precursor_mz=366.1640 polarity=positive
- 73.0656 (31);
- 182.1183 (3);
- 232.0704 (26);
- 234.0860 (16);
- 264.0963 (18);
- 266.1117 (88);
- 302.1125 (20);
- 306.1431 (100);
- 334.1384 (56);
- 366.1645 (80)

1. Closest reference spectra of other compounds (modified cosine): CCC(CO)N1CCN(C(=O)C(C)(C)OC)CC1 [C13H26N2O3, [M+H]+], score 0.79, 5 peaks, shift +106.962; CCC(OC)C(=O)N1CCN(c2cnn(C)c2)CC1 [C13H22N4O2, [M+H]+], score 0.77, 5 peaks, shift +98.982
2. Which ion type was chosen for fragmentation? [M+H]+
3. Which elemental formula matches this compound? C15H22F3N3O4
4. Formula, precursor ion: C15H23F3N3O4+
5. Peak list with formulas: 334.1384 C14H19F3N3O3+; 306.1431 C13H19F3N3O2+; 266.1117 C10H15F3N3O2+
6. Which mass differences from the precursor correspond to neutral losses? CH4O (methanol) to 334.1384
7. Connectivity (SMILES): COC(C)(C)C(=O)N1CCC(OC)(c2nc(CC(F)(F)F)no2)CC1
8. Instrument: Bruker timsTOF Pro 2
9. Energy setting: 20 eV
10. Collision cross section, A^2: 181.6
